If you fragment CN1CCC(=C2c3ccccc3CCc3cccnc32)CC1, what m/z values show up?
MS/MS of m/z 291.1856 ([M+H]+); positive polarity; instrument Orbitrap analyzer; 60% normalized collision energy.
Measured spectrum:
#peak_mz,RelativeIntensity,annotation
233.1196,100.0,C17H15N+
245.1195,78.5,C18H15N+
244.1117,54.7,C18H14N+
44.0494,41.7,C2H6N+
218.0962,40.7,C16H12N+
232.1117,38.0,C17H14N+
248.1430,16.2,C18H18N+
219.1041,13.3,C16H13N+
